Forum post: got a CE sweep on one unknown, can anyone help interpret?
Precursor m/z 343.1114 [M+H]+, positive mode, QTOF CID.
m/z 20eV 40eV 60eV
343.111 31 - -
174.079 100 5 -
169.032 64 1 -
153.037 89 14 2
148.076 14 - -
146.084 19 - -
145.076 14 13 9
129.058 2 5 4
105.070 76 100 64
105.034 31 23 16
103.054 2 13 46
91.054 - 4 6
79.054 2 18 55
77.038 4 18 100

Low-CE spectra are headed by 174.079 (C10H10N2O+); high-CE spectra are headed by 77.038 (C6H5+).
{"fragments": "174.079 C10H10N2O+, 169.032 C8H9O2S+, 153.037 C8H9OS+, 146.084 C9H10N2+, 145.076 C9H9N2+, 105.070 C8H9+, 103.054 C8H7+, 79.054 C6H7+", "formula": "C18H18N2O3S", "smiles": "Cc1ccc(S(=O)(=O)Nc2c(C)noc2-c2ccccc2)cc1C"}
